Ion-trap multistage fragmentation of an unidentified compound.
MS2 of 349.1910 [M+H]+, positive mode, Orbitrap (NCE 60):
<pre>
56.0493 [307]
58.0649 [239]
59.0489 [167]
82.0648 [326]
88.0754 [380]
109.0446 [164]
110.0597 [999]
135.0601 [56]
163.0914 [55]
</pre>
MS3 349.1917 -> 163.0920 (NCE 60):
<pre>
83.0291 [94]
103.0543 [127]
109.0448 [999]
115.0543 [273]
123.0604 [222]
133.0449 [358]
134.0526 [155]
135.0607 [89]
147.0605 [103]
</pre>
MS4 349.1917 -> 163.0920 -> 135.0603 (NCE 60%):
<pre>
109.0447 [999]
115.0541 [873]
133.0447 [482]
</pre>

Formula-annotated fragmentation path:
C19H26FN2O3+ -(C8H14N2O3)-> C11H12F+ -(C2H4)-> C9H8F+
Based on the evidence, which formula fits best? C19H25FN2O3
Resolved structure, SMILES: COCCN1CC(C(=O)N2CCCC2Cc2cccc(F)c2)CC1=O
